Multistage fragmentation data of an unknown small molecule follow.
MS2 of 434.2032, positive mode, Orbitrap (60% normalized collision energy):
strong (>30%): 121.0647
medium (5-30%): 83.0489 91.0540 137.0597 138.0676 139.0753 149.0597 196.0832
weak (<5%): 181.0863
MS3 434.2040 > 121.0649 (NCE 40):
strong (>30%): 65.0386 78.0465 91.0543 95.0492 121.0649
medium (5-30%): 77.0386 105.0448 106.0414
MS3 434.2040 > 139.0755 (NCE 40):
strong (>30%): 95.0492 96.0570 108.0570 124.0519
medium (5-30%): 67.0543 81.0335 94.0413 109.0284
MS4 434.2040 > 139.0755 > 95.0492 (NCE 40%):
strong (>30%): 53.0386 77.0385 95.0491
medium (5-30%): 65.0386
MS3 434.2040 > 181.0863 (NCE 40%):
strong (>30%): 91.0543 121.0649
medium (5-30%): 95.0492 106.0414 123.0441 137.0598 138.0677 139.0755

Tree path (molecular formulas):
C20H28N5O6+ -(C12H19N5O5)-> C8H9O+
C20H28N5O6+ -(C12H17N5O4)-> C8H11O2+ -(C2H4O)-> C6H7O+
C20H28N5O6+ -(C10H15N5O3)-> C10H13O3+
Which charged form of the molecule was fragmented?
[M+H]+
Give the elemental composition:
C20H27N5O6
Deduced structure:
COCCn1c(NC(CO)c2ccc(OC)c(OC)c2)nc2c1c(=O)n(C)c(=O)n2C
Compound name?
Sdz mks 492
